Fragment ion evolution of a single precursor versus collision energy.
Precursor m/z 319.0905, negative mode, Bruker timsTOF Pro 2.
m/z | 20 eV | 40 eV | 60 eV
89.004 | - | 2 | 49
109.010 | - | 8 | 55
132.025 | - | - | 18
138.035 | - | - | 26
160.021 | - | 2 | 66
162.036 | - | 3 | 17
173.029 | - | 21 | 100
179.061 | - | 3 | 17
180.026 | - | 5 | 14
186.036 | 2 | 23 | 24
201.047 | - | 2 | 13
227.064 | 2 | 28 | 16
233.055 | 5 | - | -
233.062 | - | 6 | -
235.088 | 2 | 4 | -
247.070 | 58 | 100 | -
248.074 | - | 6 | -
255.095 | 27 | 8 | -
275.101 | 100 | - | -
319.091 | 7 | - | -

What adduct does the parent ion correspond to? [M-H]-. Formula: C16H14F2N2O3. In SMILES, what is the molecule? CC(C)c1nc(C=Cc2c(F)ccc(O)c2F)ncc1C(=O)O.
